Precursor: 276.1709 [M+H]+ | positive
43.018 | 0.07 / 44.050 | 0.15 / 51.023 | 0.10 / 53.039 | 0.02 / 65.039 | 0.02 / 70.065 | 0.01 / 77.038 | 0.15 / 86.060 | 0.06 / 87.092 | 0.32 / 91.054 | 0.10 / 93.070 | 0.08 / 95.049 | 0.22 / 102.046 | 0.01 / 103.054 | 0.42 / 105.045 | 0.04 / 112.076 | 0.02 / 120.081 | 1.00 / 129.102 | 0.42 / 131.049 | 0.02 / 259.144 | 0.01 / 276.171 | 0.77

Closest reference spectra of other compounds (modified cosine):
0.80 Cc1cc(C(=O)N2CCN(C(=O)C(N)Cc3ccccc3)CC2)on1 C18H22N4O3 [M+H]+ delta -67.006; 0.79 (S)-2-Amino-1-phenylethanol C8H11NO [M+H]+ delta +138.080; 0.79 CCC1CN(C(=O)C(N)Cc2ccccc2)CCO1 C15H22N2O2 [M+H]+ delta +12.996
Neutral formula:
C15H21N3O2
Which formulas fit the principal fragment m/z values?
129.102 C6H13N2O+; 120.081 C8H10N+; 103.054 C8H7+; 95.049 C6H7O+; 91.054 C7H7+; 87.092 C4H11N2+; 77.038 C6H5+; 44.050 C2H6N+
Which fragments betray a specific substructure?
120.081 = phenylalanine immonium; 91.054 = benzyl/tropylium; 77.038 = phenyl
rdbe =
7
Structure, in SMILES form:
CC(=O)N1CCN(C(=O)C(N)Cc2ccccc2)CC1
Instrument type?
Orbitrap ID-X, MSn scans merged into one pseudo-MS2
Collision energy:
stepped or merged NCE 15/20/30/40/60
